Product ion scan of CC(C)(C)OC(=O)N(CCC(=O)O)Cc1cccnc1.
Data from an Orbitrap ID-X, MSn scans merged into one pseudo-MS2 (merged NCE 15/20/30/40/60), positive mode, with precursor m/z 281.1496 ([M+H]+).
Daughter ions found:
s, >30% at m/z 80.0494 [C5H6N+] 92.0494 [C6H6N+] 94.0650 [C6H8N+] 225.0870 [C10H13N2O4+].
m, 5-30% at m/z 65.0385 67.0541 93.0572 [C6H7N+] 121.0760 [C7H9N2+] 181.0972 [C9H13N2O2+] 207.0765 [C10H11N2O3+] 281.1497 [C14H21N2O4+].
w, <5% at m/z 42.0338 [C2H4N+] 84.0443 [C4H6NO+] 110.0600 [C6H8NO+].
